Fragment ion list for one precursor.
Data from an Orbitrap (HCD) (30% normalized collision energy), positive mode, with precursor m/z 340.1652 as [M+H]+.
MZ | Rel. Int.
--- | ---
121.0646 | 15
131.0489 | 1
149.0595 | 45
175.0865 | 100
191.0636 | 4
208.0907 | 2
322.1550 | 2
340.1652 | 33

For [M+H]+ the neutral molecule weighs 340.1652 - 1.0073 = 339.1579.
There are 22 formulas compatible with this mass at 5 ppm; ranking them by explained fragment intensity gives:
C19H21N3O3 -1.1 ppm, 97%
C14H22ClN7O +1.4 ppm, 97%
C13H22N7O2P +2.0 ppm, 97%
Fragment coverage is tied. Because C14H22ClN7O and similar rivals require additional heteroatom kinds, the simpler C19H21N3O3 is chosen (-1.1 ppm; RDBE 11).
Fragment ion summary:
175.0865 C10H11N2O+, loss of C9H11NO2
149.0595 C9H9O2+, loss of C10H13N3O
121.0646 C8H9O+, loss of C11H13N3O2
Suggested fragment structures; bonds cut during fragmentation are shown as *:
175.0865 *CCc1nc(-c2ccco2)cn1C
149.0595 *C(=O)c1ccccc1OCC
121.0646 *c1ccccc1OCC
Structure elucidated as CCOc1ccccc1C(=O)NCCc1nc(-c2ccco2)cn1C; its formula is C19H21N3O3.
